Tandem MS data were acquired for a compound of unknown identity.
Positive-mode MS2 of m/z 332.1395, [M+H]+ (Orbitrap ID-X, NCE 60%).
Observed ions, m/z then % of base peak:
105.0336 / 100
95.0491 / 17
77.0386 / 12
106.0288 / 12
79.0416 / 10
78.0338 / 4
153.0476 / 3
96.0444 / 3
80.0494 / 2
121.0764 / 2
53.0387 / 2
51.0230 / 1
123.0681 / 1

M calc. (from [M+H]+): 332.1395 - 1.0073 = 331.1322 Da
Mass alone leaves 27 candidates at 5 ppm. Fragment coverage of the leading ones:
C11H19FN7O2P +0.1 ppm, 100%
C12H19ClFN7O -0.4 ppm, 100%
C20H17N3O2 +0.4 ppm, 98%
C10H15F2N9O2 +1.6 ppm, 100%
C12H21N5O4S +2.4 ppm, 100%
Tied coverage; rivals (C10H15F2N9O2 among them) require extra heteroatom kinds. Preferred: C20H17N3O2, +0.4 ppm, RDBE 14.
Diagnostic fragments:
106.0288 C6H4NO+, loss of C14H14N2O
105.0336 C7H5O+, loss of C13H13N3O; benzoyl
79.0416 C5H5N+, loss of C15H13N2O2
78.0338 C5H4N+, loss of C15H14N2O2
77.0386 C6H5+, loss of C14H13N3O2; phenyl
The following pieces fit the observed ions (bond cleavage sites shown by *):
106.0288 *C(=O)c1ccncc1
105.0336 *C(=O)c1ccccc1
79.0416 *c1ccncc1
78.0338 *c1ccncc1
Taken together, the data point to N-[4-(benzoylamino)-3-methylphenyl]isonicotinamide (C20H17N3O2; Cc1cc(NC(=O)c2ccncc2)ccc1NC(=O)c1ccccc1).
